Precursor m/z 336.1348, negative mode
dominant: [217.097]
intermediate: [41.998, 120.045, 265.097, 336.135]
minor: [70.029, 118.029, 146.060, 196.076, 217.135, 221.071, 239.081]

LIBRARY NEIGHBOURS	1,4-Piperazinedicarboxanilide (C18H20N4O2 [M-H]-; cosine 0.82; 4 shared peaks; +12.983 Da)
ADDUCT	[M-H]-
FORMULA	C19H19N3O3
SMILES	O=C1CCN(C(=O)c2ccc(C(=O)Nc3ccccc3)cc2)CCN1
INSTRUMENT	Orbitrap ID-X
COLLISION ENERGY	45% (normalized)
